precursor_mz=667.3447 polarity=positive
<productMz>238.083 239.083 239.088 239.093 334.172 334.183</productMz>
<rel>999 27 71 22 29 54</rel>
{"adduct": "[2M+H]+", "formula": "C17H23N3O4", "fragments": "238.083 C10H12N3O4+", "smiles": "CC1CCCCC1OCCNC(=O)Cn1c(=O)oc2cccnc21", "instrument": "Bruker timsTOF Pro 2", "collision_energy": "40 eV", "ccs": "250.7"}
